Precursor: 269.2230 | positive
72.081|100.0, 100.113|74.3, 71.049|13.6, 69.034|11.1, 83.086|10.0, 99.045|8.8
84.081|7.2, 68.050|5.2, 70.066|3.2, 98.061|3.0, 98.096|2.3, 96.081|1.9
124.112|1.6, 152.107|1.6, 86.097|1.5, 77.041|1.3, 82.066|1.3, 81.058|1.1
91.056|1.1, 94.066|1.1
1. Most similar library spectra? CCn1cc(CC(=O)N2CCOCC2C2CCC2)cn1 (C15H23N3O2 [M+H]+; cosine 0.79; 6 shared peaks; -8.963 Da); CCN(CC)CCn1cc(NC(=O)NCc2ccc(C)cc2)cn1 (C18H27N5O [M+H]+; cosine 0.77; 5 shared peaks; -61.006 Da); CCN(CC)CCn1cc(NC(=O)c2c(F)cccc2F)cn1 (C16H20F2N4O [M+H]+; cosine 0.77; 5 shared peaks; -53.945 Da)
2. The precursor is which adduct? [M+H]+
3. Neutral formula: C15H28N2O2
4. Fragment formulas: 100.113 C6H14N+; 72.081 C4H10N+; 71.049 C4H7O+
5. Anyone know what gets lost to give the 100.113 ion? C9H15NO2
6. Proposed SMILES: CC1CCCN(C(C)(C)CNC(=O)C2CCOC2)C1
7. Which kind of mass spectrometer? Bruker timsTOF Pro 2
8. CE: 60 eV
9. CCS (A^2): 164.4
